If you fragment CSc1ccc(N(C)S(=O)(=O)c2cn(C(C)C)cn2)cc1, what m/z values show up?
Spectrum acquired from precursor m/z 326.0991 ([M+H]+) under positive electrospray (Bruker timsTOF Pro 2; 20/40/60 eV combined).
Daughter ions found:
5-30%: 94.0655 [C6H8N+] / 140.0347 / 155.0577
>30%: 138.0378 [C7H8NS+] / 153.0613 [C8H11NS+]
CCS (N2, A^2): 176.6
